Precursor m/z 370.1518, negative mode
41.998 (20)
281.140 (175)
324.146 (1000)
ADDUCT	[M+HCOO]-
NEUTRAL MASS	325.1539
CANDIDATE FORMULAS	C13H24FNO7 (-0.3 ppm), C17H19N5O2 (-0.9 ppm), C14H28FNO2S2 (-2.9 ppm), C12H19F4N5O (+3.1 ppm), C11H25Cl2N7 (-3.9 ppm); 15 CHNOPSFCl formulas within 5 ppm
FORMULA	C17H19N5O2
FRAGMENTS	324.146 C17H18N5O2-; 281.140 C16H17N4O-
DIAGNOSTIC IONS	41.998 = cyanate
SMILES	CC1=C(C(=O)Nc2ccccc2)C(c2cn(C)nc2C)NC(=O)N1
INSTRUMENT	Orbitrap ID-X
COLLISION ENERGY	NCE 15
